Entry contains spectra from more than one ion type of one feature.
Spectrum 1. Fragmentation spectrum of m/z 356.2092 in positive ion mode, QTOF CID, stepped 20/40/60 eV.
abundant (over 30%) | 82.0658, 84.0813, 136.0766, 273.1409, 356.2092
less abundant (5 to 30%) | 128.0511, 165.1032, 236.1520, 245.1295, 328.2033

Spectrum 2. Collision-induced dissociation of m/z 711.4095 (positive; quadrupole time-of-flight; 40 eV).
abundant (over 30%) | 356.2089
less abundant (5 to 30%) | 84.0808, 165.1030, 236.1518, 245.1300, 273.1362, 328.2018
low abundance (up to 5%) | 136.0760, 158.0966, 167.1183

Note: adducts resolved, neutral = 355.2019 from 356.2092 as [M+H]+, 355.2011 from 711.4095 as [2M+H]+.
FORMULA: C19H25N5O2
FRAGMENTS: from the [2M+H]+ precursor, 356.2089 C19H26N5O2+; 273.1362 C14H17N4O2+; 236.1518 C11H18N5O+; 84.0808 C5H10N+
SMILES: Cc1c(C(=O)N2CCOC(c3ccccc3)C2)nnn1C1CCNCC1
NAME: 4-[5-methyl-1-(piperidin-4-yl)-1H-1,2,3-triazole-4-carbonyl]-2-phenylmorpholine
